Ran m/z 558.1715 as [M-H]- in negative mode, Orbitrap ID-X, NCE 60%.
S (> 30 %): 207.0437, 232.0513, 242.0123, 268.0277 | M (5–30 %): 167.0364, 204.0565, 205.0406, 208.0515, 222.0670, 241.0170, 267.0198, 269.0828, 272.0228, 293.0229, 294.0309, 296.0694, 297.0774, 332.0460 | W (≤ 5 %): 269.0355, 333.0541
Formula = C30H27ClFN5O3
Name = Epertinib
Smiles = CC#CC(=NOCC1COCCN1)c1ccc2ncnc(Nc3ccc(OCc4cccc(F)c4)c(Cl)c3)c2c1
